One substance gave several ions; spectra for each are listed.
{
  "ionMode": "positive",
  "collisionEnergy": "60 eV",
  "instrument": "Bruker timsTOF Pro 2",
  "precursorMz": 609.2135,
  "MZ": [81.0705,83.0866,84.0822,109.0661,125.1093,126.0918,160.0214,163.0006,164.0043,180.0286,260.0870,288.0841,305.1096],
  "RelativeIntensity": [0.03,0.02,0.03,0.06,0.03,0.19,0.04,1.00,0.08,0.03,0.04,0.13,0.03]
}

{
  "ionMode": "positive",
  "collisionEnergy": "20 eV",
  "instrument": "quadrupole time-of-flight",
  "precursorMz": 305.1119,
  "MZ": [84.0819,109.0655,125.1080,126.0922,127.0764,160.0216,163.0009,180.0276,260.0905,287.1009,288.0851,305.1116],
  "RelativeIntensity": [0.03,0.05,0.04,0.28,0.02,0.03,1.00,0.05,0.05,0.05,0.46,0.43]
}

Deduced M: 304.1031 from 609.2135 as [2M+H]+; 304.1046 from 305.1119 as [M+H]+.
1. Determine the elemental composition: C13H15F3N2O3
2. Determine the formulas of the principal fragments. from the [M+H]+ precursor, 288.0851 C13H13F3NO3+, 287.1009 C13H14F3N2O2+, 260.0905 C12H13F3NO2+, 163.0009 C6H2F3O2+, 126.0922 C7H12NO+
3. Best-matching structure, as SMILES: CC1(C)NC(=O)CCC1NC(=O)c1ccoc1C(F)(F)F
